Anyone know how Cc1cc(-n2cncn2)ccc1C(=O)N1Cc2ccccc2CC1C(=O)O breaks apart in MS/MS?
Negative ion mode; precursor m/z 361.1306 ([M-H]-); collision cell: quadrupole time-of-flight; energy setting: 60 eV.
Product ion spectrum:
strong (>30%): 68.0244 130.0534 131.0610 157.0643 158.0698
medium (5-30%): 140.0492 156.0568 184.0516 258.1021 272.0833 274.0970 288.1147
